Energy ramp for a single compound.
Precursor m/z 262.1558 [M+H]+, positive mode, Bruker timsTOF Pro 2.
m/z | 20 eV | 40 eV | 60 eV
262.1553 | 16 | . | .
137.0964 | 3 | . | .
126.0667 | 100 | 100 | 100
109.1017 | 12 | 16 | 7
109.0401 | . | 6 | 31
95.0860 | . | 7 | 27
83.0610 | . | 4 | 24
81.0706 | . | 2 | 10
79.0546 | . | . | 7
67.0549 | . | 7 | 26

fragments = 126.0667 C5H8N3O+; 109.1017 C8H13+; 109.0401 C5H5N2O+; 95.0860 C7H11+; 83.0610 C4H7N2+; 81.0706 C6H9+; 67.0549 C5H7+
formula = C14H19N3O2
smiles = Cn1ccc(NC(=O)CC2CC3CCC2C3)nc1=O
